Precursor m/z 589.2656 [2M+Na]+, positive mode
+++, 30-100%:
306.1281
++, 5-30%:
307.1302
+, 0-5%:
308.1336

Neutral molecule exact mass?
283.1384
So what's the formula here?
C15H19F2NO2
Best-matching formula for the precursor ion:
C30H38F4N2NaO4+
Instrument:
Bruker timsTOF Pro 2
Energy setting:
20 eV
CCS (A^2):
239.0
